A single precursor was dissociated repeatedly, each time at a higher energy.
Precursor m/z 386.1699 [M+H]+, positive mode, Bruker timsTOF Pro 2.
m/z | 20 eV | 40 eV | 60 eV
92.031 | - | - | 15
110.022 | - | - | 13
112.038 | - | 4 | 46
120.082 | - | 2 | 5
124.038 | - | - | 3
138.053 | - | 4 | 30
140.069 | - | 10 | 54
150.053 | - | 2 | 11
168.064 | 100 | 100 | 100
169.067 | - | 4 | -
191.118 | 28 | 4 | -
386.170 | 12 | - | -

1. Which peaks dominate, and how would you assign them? 191.118 C11H15N2O+; 168.064 C6H9F3NO+; 150.053 C6H7F3N+; 140.069 C5H9F3N+; 138.053 C5H7F3N+; 112.038 C3H5F3N+; 110.022 C3H3F3N+; 92.031 C3H4F2N+
2. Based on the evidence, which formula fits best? C18H22F3N3O3
3. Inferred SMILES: Cc1ccc(N2CCN(C(=O)C3COCCN3CC(F)(F)F)CC2=O)cc1
4. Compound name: 1-(4-methylphenyl)-4-[4-(2,2,2-trifluoroethyl)morpholine-3-carbonyl]piperazin-2-one
